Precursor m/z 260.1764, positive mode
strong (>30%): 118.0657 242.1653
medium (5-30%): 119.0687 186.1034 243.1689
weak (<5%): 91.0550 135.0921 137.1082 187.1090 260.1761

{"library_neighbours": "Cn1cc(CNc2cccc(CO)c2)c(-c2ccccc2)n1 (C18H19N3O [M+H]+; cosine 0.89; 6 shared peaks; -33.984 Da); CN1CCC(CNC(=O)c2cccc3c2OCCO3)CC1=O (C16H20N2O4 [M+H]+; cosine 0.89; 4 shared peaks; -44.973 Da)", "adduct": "[M+H]+", "neutral_mass": "259.1685", "candidate_formulas": "C12H22FN3O2 (-1.9 ppm), C15H21N3O (+2.6 ppm), C13H26NO2P (-3.8 ppm), C10H21F4N3 (+7.6 ppm), C8H18FN9 (+8.5 ppm); 6 CHNOPSFCl formulas within 10 ppm", "formula": "C15H21N3O", "precursor_ion": "C15H22N3O+", "neutral_losses": "H2O (water) to 242.1653", "smiles": "CC(C)Cn1cc(CNc2cccc(CO)c2)cn1", "instrument": "Bruker timsTOF Pro 2", "collision_energy": "20 eV", "ccs": "163.8"}
